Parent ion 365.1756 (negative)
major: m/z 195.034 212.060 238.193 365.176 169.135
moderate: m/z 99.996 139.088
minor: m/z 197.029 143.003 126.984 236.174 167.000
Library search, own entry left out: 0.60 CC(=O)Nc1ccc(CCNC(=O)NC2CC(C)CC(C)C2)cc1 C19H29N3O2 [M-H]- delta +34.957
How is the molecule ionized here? [M-H]-
Suggest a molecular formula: C18H27ClN4O2
Number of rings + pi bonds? 7
Compound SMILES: O=C(NC1CCN(C(=O)c2cc(Cl)c[nH]2)C1)C(C)N1CCCCCC1
Which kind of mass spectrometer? Bruker timsTOF Pro 2
Collision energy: 40 eV
CCS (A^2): 183.6
